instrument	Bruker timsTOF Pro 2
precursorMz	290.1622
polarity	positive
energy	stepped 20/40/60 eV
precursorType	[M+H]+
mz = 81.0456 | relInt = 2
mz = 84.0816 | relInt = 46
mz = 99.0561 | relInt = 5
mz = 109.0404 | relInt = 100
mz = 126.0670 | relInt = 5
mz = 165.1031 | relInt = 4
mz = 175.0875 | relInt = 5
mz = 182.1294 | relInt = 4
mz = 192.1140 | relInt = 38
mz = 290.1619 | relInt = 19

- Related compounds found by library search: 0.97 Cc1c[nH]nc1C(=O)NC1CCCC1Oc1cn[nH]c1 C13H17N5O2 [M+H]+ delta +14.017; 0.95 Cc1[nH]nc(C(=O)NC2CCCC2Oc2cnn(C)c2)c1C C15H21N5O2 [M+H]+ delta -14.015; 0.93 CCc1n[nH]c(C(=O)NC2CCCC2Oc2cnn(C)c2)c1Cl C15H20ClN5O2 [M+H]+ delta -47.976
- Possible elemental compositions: C9H22F3N5S (+0.4 ppm), C14H19N5O2 (+3.6 ppm), C9H20ClN9 (+6.6 ppm), C13H23NO6 (+8.3 ppm); 14 CHNOPSFCl formulas within 10 ppm
- Molecular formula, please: C14H19N5O2
- Identify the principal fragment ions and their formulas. 192.1140 C10H14N3O+; 175.0875 C10H11N2O+; 126.0670 C5H8N3O+; 109.0404 C5H5N2O+; 84.0816 C5H10N+
- What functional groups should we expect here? amide; pyrazole
- Structure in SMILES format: Cc1c[nH]nc1C(=O)NC1CCCC1Oc1cnn(C)c1
- What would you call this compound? 4-methyl-N-[(1S,2R)-2-[(1-methyl-1H-pyrazol-4-yl)oxy]cyclopentyl]-1H-pyrazole-3-carboxamide
